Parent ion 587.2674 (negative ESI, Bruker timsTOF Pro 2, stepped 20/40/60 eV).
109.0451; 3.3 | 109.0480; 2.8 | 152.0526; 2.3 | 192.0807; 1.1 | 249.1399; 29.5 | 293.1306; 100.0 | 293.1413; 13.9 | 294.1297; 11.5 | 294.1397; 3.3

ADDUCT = [2M-H]-
NEUTRAL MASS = 294.1380
FORMULA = C15H19FN2O3
FRAGMENTS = 293.1306 C15H18FN2O3-, 109.0451 C7H6F-
SMILES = Cc1cc(C(=O)N2CCCN(CC(=O)O)CC2)ccc1F
